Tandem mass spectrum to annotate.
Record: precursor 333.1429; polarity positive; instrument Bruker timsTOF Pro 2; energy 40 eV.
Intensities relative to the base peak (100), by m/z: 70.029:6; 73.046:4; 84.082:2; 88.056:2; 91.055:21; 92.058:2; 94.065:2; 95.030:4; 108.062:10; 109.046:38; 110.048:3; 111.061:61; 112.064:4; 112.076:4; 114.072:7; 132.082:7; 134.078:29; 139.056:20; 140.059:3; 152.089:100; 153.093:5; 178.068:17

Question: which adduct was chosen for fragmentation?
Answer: [M+H]+
Question: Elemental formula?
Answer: C15H19F3N2O3
Question: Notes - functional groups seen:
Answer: alcohol; urea; benzene ring; morpholine; aryl fluoride
Question: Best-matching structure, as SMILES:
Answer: CC1(C(F)F)CN(C(=O)NCc2ccc(CO)c(F)c2)CCO1
